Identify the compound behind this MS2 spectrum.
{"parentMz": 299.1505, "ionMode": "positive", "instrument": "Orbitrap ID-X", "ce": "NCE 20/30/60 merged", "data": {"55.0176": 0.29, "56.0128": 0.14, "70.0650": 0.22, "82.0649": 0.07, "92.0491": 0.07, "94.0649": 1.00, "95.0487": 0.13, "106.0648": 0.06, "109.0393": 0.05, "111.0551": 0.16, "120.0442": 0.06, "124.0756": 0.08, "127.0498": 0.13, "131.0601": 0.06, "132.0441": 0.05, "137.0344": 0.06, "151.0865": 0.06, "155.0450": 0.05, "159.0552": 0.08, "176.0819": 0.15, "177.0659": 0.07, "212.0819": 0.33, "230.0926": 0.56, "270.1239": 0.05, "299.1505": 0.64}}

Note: [M+H]+ assumed; M = 299.1505 - 1.0073 = 298.1432 Da.
Candidates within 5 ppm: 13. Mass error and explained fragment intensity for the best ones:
C16H18N4O2 +0.8 ppm, 99%
C13H19FN4O3 -3.0 ppm, 75%
C14H23N2O3P -4.7 ppm, 72%
Assigned: C16H18N4O2; ppm error +0.8; rings + double bonds 10.
Subformula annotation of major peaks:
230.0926 C12H12N3O2+, loss of C4H7N
212.0819 C12H10N3O+, loss of C4H9NO
176.0819 C9H10N3O+, loss of C7H9NO
159.0552 C9H7N2O+, loss of C7H12N2O
111.0551 C5H7N2O+, loss of C11H12N2O
94.0649 C6H8N+, loss of C10H11N3O2
82.0649 C5H8N+, loss of C11H11N3O2
70.0650 C4H8N+, loss of C12H11N3O2; pyrrolinium (proline/pyrrolidine immonium)
56.0128 C2H2NO+, loss of C14H17N3O
Matched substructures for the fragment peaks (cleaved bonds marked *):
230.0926 *CC(*)c1nc(CC(=O)Nc2ccccc2)no1
176.0819 *Cc1noc(C2CC23CCNC3)n1
82.0649 *CC1(*)CCNC1
70.0650 *C1(*)CCNC1
These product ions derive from c1cccc(NC(=O)Cc2noc(C3CC34CCNC4)n2)c1, molecular formula C16H18N4O2.
